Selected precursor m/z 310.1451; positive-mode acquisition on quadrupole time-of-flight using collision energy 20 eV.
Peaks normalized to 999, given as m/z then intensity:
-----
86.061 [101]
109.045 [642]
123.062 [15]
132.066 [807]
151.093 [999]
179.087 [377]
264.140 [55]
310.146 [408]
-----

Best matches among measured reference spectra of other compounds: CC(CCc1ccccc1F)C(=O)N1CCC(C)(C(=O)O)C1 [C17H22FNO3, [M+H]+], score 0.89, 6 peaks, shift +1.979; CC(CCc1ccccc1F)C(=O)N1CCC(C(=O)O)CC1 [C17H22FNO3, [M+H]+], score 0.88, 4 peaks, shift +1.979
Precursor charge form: [M+H]+
Exact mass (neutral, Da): 309.1376
Formula: C16H20FNO4
Which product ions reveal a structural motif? 109.045 = fluorobenzyl
Structural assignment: c1cc(F)cc(CCC(C)C(=O)N2CCOC(C(=O)O)C2)c1
